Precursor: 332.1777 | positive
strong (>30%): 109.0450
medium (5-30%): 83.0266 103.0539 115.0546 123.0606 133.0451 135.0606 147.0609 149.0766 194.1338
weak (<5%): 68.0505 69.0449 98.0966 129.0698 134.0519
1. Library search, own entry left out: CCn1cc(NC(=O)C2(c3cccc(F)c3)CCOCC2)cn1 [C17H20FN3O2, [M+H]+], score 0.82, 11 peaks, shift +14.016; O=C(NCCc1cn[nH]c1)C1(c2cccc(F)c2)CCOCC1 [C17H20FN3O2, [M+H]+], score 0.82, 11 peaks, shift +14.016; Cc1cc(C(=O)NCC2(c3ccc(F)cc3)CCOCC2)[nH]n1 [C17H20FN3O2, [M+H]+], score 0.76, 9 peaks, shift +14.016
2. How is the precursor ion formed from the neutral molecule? [M+H]+
3. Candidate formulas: C9H24F2N7O2P (+2.1 ppm), C18H22FN3O2 (+2.5 ppm), C10H26FN5O4S (+4.4 ppm), C23H22FN (-9.7 ppm); 38 CHNOPSFCl formulas within 10 ppm
4. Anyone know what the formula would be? C18H22FN3O2
5. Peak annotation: 194.1338 C12H17FN+, 149.0766 C10H10F+, 135.0606 C9H8F+, 123.0606 C8H8F+, 109.0450 C7H6F+
6. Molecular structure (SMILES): Cc1noc(CCC(=O)N2CCCC(c3ccc(F)cc3)CC2)n1
7. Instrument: Bruker timsTOF Pro 2
8. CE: 60 eV
9. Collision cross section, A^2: 177.8
